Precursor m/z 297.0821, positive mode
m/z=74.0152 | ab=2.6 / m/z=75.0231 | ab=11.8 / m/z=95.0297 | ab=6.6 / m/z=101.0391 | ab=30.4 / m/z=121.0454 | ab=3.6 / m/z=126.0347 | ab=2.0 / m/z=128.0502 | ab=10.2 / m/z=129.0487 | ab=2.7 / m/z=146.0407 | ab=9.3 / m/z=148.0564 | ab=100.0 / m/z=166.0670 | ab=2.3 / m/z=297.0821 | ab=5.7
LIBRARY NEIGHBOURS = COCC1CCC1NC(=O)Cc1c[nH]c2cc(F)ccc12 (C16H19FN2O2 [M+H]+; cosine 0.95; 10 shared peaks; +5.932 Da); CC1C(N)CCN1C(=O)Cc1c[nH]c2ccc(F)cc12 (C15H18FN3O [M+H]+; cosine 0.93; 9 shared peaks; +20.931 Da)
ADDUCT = [M+H]+
FORMULA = C12H13FN4O2S
PRECURSOR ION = C12H14FN4O2S+
FRAGMENTS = 95.0297 C6H4F+; 75.0231 C6H3+
GROUPS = sulfonamide, benzene ring, aryl fluoride
SMILES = O=S(=O)(NCc1cn(-c2ccc(F)cc2)nn1)C1CC1
INSTRUMENT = Bruker timsTOF Pro 2
COLLISION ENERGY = 20/40/60 eV combined
CCS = 165.2
